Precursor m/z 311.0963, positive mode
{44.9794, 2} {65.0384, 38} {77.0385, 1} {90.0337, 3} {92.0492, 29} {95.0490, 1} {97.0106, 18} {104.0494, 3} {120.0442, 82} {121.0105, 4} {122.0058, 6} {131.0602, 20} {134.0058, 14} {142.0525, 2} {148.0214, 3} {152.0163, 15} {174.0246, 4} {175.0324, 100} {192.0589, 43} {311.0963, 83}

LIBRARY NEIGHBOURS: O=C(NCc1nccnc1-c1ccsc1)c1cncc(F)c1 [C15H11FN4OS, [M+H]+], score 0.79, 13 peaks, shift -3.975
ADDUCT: [M+H]+
NEUTRAL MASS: 310.0888
FORMULA: C16H14N4OS
FRAGMENTS: 192.0589 C9H10N3S+, 175.0324 C9H7N2S+, 120.0442 C7H6NO+
SMILES: O=C(Cc1cccnc1)NCc1nccnc1-c1ccsc1
INSTRUMENT: Orbitrap ID-X, MSn scans merged into one pseudo-MS2
COLLISION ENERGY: merged NCE 15/20/30/40/60
